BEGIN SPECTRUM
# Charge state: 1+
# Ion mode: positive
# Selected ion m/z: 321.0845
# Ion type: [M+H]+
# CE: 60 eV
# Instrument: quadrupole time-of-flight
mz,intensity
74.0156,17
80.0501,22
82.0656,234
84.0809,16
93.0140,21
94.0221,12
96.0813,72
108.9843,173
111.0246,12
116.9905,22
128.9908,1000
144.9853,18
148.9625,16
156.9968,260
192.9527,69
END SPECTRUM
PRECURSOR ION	C13H19ClFN2O2S+
FRAGMENTS	192.9527 C6H3ClFO2S+; 128.9908 C6H3ClF+; 108.9843 C6H2Cl+; 96.0813 C6H10N+; 82.0656 C5H8N+
FORMULA	C13H18ClFN2O2S
SMILES	CNCC1CCCN(S(=O)(=O)c2cc(F)ccc2Cl)C1
